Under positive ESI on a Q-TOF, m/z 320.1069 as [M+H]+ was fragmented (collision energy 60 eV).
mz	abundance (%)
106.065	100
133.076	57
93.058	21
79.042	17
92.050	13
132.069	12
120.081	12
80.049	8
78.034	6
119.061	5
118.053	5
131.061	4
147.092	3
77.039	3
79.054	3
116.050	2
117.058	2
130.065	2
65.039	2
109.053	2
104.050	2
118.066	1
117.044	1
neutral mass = 319.0991
formula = C15H17N3O3S
precursor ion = C15H18N3O3S+
smiles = COc1ccc(S(=O)(=O)N(Cc2cccnc2)C2CC2)cn1
